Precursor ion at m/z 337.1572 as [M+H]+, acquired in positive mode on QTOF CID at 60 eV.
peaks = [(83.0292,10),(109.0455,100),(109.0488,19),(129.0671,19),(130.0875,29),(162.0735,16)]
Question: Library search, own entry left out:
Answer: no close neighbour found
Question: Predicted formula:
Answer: C17H21FN2O4
Question: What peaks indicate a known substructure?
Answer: 109.0455 = fluorobenzyl
Question: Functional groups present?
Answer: carboxylic acid; amide; benzene ring; piperidine; aryl fluoride
Question: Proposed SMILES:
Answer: CN(CC(=O)N1CCCC(C(=O)O)C1)C(=O)Cc1cccc(F)c1
